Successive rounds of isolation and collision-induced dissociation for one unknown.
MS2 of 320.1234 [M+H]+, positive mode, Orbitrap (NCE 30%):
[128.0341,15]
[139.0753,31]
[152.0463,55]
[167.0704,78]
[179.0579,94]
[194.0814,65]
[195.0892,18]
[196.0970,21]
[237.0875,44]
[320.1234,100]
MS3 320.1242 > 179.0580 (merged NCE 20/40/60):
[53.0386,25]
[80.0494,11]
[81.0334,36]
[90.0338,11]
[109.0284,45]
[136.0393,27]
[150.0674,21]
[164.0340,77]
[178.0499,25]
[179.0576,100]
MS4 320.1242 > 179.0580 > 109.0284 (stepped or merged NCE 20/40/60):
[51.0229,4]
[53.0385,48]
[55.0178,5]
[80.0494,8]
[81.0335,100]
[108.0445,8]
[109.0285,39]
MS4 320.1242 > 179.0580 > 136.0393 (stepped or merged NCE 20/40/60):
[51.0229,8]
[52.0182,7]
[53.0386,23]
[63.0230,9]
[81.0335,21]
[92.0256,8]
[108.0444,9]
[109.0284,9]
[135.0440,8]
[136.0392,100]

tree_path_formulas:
C15H18N3O5+ -(C6H9N2O2)-> C9H9NO3+ -(C2H3O)-> C7H6NO2+
Question: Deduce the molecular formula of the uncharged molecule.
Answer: C15H17N3O5
Question: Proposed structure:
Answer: COc1cc(OC)c(OC)cc1C=NNC(=O)c1cc(C)on1
